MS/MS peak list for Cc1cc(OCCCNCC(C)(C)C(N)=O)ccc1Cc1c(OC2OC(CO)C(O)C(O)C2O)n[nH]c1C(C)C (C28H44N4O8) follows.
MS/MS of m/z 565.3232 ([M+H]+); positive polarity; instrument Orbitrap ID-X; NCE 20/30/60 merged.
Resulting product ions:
> 30 %: 139.0866 [C7H11N2O+]
5–30 %: 44.0494 [C2H6N+] / 178.1229 [C11H16NO+] / 273.1606 [C16H21N2O2+] / 316.2024 [C18H26N3O2+] / 403.2709 [C22H35N4O3+]
≤ 5 %: 70.0649 [C4H8N+] / 124.0631 [C6H8N2O+] / 140.1071 [C8H14NO+] / 157.1335 [C8H17N2O+] / 248.1648 [C15H22NO2+] / 265.1916 [C15H25N2O2+]
